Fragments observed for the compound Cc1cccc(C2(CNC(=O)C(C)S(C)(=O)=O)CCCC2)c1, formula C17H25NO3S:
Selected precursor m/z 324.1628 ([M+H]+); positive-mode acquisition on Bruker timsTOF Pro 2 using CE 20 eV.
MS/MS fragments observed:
- S, > 30 %: 105.0706, 173.1331, 152.0382, 324.1635
- M, 5–30 %: 81.0708
- W, ≤ 5 %: 232.1006, 135.0127
